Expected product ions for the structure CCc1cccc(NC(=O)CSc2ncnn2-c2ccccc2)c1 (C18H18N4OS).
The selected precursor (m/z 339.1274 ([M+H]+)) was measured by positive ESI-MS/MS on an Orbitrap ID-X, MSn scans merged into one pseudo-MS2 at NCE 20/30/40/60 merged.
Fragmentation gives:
# m/z,Intensity,Annotation
51.0229,14.1,
77.0385,12.3,C6H5+
87.0010,6.1,
91.0541,6.1,C7H7+
95.0490,22.0,
104.0493,45.6,C7H6N+
105.0446,6.4,
109.0106,10.7,
119.0603,13.3,
120.0681,6.9,
132.0680,7.5,
136.0215,16.3,C7H6NS+
161.0167,7.1,C8H5N2S+
162.0245,5.8,
163.0324,28.2,
178.0433,67.1,C8H8N3S+
190.0433,61.2,C9H8N3S+
208.0540,29.8,
218.0384,100.0,C10H8N3OS+
339.1268,18.6,C18H19N4OS+
